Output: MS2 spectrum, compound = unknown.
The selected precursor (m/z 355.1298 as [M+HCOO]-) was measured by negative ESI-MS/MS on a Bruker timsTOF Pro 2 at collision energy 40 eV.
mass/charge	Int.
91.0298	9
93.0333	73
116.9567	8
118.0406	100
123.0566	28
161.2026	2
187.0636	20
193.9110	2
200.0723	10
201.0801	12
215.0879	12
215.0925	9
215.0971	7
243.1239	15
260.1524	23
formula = C18H18N2O3
smiles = NC(=O)c1cccc(C(=O)N2CCC(Oc3ccccc3)C2)c1
